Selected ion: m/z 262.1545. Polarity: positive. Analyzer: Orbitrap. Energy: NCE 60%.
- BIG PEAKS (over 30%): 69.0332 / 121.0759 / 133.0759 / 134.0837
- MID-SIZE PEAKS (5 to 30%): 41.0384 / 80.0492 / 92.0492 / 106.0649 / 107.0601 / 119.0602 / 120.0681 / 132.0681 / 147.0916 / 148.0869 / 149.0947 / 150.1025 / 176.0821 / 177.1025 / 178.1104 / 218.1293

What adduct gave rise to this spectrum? [M+H]+. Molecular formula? C14H19N3O2. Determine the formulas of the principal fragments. 149.0947 C8H11N3+, 148.0869 C8H10N3+, 134.0837 C8H10N2+, 133.0759 C8H9N2+, 132.0681 C8H8N2+, 121.0759 C7H9N2+, 107.0601 C6H7N2+, 69.0332 C4H5O+. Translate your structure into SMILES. O=C(NCc1ccnc(N2CCOCC2)c1)C1CC1.
